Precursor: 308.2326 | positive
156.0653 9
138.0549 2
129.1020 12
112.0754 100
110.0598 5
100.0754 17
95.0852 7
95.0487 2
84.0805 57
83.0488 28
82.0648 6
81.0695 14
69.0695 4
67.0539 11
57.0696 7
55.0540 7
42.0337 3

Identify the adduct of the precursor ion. [M+H]+. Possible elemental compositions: C12H30ClN7 (+0.7 ppm), C17H29N3O2 (-2.1 ppm), C10H26FN9O (+2.9 ppm), C10H29N9S (-4.4 ppm). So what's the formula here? C17H29N3O2. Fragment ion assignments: 112.0754 C6H10NO+; 100.0754 C5H10NO+; 84.0805 C5H10N+; 83.0488 C5H7O+; 81.0695 C6H9+. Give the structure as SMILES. O=C(NC1CCC2CCCCC2C1)N1CC(C)C(C(N)=O)C1. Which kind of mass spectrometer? Orbitrap ID-X. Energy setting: 60% (normalized).
